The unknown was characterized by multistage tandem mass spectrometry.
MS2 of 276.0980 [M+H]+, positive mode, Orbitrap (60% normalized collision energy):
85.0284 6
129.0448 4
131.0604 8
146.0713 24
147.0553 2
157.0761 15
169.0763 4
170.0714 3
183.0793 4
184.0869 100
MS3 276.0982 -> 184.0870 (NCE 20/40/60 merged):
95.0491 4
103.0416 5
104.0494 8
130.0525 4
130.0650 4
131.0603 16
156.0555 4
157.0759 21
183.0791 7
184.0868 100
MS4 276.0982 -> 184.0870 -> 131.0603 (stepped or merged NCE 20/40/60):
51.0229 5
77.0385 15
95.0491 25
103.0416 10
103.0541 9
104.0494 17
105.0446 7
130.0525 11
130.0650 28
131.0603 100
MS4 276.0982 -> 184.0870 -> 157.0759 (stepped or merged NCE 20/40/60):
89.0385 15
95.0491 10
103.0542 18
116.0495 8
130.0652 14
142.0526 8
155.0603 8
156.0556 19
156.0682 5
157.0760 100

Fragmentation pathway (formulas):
C13H14N3O4+ -(C2H4O4)-> C11H10N3+ -(C3H3N)-> C8H7N2+
C13H14N3O4+ -(C2H4O4)-> C11H10N3+ -(CHN)-> C10H9N2+
So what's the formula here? C13H13N3O4
Compound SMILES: O=C(O)CCC(Nc1ncnc2ccccc12)C(=O)O
